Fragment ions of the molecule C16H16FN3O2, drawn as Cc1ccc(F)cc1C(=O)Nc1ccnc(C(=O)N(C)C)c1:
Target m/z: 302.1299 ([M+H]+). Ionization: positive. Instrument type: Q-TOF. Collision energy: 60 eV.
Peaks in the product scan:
**high** 109.0456 [C7H6F+]; 137.0406 [C8H6FO+]
**mid** 83.0297
**low** 94.0292
Collision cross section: 173.1
